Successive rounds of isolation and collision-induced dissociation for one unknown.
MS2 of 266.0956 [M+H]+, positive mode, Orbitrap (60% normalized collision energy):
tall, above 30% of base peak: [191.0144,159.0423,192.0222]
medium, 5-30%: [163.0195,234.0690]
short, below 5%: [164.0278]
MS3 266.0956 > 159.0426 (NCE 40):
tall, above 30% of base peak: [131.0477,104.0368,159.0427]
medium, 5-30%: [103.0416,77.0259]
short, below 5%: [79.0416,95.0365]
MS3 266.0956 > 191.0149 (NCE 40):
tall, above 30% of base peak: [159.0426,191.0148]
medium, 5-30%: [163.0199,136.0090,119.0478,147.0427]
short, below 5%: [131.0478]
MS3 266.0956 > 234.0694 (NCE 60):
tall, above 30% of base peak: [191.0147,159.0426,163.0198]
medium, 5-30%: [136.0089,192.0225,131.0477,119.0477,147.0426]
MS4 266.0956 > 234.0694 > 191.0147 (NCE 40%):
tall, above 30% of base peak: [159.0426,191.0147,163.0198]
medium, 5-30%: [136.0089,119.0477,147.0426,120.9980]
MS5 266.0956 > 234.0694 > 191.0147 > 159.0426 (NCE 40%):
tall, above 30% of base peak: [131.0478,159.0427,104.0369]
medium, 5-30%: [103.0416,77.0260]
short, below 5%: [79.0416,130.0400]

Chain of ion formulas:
C12H16N3O2S+ -(C4H11OS)-> C8H5N3O+
C12H16N3O2S+ -(C4H11O)-> C8H5N3OS+
C12H16N3O2S+ -(CH4O)-> C11H12N3OS+ -(C3H7)-> C8H5N3OS+ -(S)-> C8H5N3O+
{"formula": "C12H15N3O2S", "class": "2-benzimidazolylcarbamic acid esters", "name": "albendazole", "smiles": "CCCSc1ccc2nc(NC(=O)OC)[nH]c2c1"}
